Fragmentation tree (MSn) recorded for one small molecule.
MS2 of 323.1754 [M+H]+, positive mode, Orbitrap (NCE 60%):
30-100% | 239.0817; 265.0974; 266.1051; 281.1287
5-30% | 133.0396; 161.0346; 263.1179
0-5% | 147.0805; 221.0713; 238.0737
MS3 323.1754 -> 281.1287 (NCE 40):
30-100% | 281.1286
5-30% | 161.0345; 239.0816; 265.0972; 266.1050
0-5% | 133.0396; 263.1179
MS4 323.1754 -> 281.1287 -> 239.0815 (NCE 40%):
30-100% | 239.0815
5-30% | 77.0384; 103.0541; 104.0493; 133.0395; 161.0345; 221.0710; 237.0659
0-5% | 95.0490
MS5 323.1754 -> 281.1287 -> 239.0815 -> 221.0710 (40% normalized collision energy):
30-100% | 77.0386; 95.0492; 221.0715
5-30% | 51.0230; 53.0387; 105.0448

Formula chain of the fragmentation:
C20H23N2O2+ -(C3H6)-> C17H17N2O2+ -(C3H6)-> C14H11N2O2+ -(H2O)-> C14H9N2O+
{"formula": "C20H22N2O2", "smiles": "n1(C(C)C)c(=O)nc(-c2ccc(C(C)C)cc2)c2cc(O)ccc21"}
